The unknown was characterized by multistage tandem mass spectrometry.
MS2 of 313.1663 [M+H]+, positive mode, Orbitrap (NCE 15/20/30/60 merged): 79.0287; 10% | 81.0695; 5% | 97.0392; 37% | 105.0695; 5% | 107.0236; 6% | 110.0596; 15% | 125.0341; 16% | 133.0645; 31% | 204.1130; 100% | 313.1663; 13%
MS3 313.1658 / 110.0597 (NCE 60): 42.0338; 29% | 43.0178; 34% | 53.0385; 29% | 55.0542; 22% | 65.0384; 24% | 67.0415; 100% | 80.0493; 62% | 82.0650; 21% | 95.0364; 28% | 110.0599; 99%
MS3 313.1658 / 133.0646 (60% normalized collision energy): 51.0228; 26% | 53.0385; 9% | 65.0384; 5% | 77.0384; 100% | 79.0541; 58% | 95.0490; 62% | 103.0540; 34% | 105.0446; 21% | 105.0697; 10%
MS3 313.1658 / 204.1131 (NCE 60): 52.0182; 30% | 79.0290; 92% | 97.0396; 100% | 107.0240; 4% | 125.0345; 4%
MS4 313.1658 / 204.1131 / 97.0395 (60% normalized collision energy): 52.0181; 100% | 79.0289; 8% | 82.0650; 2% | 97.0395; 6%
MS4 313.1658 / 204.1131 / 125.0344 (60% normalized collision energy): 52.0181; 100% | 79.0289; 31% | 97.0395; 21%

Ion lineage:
C17H21N4O2+, minus C11H13N3O gives C6H8NO+
C17H21N4O2+, minus C8H12N4O gives C9H9O+
C17H21N4O2+, minus C6H7NO gives C11H14N3O+
Q: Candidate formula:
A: C17H20N4O2
Q: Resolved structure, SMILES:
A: Cc1cnccc1OCC1CCN(C(=O)c2cnccn2)CC1
